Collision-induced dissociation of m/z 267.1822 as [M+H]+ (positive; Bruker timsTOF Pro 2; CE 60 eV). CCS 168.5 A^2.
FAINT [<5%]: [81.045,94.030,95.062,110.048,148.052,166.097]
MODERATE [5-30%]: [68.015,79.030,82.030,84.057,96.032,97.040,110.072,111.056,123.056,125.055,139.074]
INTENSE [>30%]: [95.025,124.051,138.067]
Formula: C13H22N4O2
Fragments: 138.067 C6H8N3O+; 124.051 C5H6N3O+; 111.056 C5H7N2O+; 95.025 C4H3N2O+; 82.030 C4H4NO+
Groups: amide; pyrimidine
Smiles: CCOc1cc(N(C)CC(=O)NC(C)(C)C)ncn1
